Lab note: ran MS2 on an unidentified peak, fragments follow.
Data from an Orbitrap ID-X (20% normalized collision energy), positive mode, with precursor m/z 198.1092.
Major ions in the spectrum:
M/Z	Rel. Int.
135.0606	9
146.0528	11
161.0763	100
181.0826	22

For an [M+H]+ ion, the uncharged species has mass 198.1092 - 1.0073 = 197.1019 Da.
Tolerance 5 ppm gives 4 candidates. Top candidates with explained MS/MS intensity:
C11H13F2N +1.6 ppm, 22%
C6H11N7O -3.0 ppm, 0%
C5H15N3O5 +3.8 ppm, 0%
C8H14F3NO -4.2 ppm, 0%
With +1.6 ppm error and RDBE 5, C11H13F2N fits the fragments better than the alternatives.
Explained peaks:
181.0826 C11H11F2+, loss of ammonia (H3N)
161.0763 C11H10F+, loss of FH4N
146.0528 C10H7F+, loss of CH7FN
Proposed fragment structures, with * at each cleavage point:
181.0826 *CC(=CF)CCc1ccc(F)cc1
Identified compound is Mofegiline; C11H13F2N; NCC(=CF)CCc1ccc(F)cc1
